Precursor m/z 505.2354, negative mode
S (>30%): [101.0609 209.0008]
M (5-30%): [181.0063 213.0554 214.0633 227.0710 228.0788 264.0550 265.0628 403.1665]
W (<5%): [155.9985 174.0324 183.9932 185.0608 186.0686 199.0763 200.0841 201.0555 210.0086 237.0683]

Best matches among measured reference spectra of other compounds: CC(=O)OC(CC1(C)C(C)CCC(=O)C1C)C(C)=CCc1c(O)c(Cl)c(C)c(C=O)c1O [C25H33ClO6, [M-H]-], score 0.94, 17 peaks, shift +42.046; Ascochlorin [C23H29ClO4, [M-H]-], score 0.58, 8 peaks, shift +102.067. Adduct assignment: [M-H]-. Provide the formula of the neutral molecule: C28H39ClO6. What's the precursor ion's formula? C28H38ClO6-. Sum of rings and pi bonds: 9. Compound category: Organic oxygen compounds > Organooxygen compounds > Carbonyl compounds. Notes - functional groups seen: ester; ketone; aldehyde; phenol; benzene ring; aryl chloride. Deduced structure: CC(=CCc1c(O)c(Cl)c(C)c(C=O)c1O)C(CC1(C)C(C)CCC(=O)C1C)OC(=O)CC(C)C. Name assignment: Cylindrol A4. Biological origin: Thelonectria lucida. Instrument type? Orbitrap ID-X. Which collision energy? 60% (normalized).
